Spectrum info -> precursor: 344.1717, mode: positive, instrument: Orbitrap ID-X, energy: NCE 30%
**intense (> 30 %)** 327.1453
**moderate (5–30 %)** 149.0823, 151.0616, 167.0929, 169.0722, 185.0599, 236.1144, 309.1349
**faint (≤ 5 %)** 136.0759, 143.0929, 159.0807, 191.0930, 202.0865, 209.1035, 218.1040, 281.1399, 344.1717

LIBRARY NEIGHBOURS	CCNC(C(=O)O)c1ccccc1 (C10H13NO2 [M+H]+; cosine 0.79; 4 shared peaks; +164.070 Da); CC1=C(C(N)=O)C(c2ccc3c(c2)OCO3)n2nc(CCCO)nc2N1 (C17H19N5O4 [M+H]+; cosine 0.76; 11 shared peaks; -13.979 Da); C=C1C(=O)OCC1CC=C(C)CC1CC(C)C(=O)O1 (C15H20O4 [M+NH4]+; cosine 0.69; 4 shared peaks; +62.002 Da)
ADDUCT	[M+H]+
CANDIDATE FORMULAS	C17H21N5O3 (0.0 ppm), C13H26FNO8 (+0.5 ppm), C14H25ClF3N3O (+1.7 ppm); 21 CHNOPSFCl formulas within 5 ppm
FORMULA	C17H21N5O3
SMILES	O=C(N)C1=C(C)Nc2nc(CCCO)nn2C1c1ccc(OC)cc1
NAME	2-(3-Hydroxypropyl)-7-(4-methoxyphenyl)-5-methyl-4,7-dihydro-[1,2,4]triazolo[1,5-a]pyrimidine-6-carboxamide
